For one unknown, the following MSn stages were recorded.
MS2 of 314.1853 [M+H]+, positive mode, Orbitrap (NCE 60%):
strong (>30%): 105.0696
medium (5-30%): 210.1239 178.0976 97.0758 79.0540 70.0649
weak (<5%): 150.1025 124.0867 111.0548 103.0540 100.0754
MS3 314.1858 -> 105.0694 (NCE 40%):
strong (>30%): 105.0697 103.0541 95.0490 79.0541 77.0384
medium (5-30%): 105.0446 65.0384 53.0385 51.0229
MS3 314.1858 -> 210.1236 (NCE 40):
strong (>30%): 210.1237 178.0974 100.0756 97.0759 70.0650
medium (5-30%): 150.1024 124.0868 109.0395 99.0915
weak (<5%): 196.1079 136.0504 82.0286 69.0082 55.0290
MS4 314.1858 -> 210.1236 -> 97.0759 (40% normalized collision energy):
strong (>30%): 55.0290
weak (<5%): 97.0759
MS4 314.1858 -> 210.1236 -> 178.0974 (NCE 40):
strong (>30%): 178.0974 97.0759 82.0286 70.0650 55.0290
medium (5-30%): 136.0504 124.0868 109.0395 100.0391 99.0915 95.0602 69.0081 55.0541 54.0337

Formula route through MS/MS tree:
C18H24N3O2+ -(C10H15N3O2)-> C8H9+
C18H24N3O2+ -(C8H8)-> C10H16N3O2+ -(C5H7NO2)-> C5H9N2+
C18H24N3O2+ -(C8H8)-> C10H16N3O2+ -(CH4O)-> C9H12N3O+
formula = C18H23N3O2
smiles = COCc1cc(=O)n(Cc2ccccc2C)c(N2CCCC2)n1
